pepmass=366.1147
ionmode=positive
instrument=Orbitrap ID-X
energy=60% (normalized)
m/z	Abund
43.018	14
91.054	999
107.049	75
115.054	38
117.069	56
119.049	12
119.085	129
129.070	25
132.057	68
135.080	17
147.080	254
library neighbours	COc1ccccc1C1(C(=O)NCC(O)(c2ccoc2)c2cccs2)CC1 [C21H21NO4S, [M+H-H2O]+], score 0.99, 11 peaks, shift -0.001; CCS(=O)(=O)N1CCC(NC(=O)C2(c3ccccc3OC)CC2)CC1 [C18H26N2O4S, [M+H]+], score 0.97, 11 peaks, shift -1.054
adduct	[M+H-H2O]+
candidate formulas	C21H21NO4S (-3.0 ppm), C18H23Cl2N3O2 (+3.3 ppm), C13H23ClFN5O3S (-3.7 ppm); 61 CHNOPSFCl formulas within 5 ppm
formula	C21H21NO4S
fragments	147.080 C10H11O+; 132.057 C9H8O+; 119.085 C9H11+; 107.049 C7H7O+; 91.054 C7H7+
smiles	COc1ccccc1C1(C(=O)NCC(O)(c2ccsc2)c2ccco2)CC1
